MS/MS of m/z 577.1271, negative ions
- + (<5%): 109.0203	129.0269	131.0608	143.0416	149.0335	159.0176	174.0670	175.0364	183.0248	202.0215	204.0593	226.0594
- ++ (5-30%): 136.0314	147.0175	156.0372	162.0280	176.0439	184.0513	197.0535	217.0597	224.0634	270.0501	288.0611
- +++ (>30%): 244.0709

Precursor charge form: [2M-H]-
Mass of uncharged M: 289.0674
Which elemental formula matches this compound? C11H10F3N3O3
Compound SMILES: O=C(NCc1nccc(C(F)(F)F)n1)C1CC1C(=O)O
Instrument: Bruker timsTOF Pro 2
Energy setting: 60 eV
Collision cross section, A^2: 216.2
